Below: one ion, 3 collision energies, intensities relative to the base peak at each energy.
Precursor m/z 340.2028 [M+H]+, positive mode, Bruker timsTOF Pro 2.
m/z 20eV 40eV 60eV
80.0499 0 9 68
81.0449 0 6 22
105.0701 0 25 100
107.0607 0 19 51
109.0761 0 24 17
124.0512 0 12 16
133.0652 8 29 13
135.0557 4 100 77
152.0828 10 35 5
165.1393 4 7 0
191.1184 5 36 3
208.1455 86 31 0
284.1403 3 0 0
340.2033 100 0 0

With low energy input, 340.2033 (C20H26N3O2+) is the prominent product ion; with high energy input, 105.0701 (C8H9+) is.
{"fragments": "208.1455 C11H18N3O+, 191.1184 C11H15N2O+, 152.0828 C7H10N3O+, 135.0557 C7H7N2O+, 133.0652 C9H9O+, 109.0761 C6H9N2+, 107.0607 C6H7N2+, 105.0701 C8H9+", "formula": "C20H25N3O2", "smiles": "Cc1ccc2c(c1)C(NC(=O)c1cnn(CC(C)C)c1C1CC1)CO2"}
